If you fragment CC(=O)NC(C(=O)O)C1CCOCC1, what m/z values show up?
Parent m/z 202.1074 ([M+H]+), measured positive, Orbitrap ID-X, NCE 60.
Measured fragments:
m/z       I(rel) %  Ion
146.0596  3
128.0492  4
114.0910  23        C6H12NO+
97.0644   100       C6H9O+
96.0804   10        C6H10N+
95.0487   3         C6H7O+
84.0804   12        C5H10N+
81.0569   3         C5H7N+
79.0539   20        C6H7+
74.0234   3         C2H4NO2+
69.0695   28        C5H9+
68.0492   6         C4H6N+
67.0539   52        C5H7+
55.0176   3         C3H3O+
43.0177   33        C2H3O+
42.0337   2         C2H4N+
41.0384   8         C3H5+
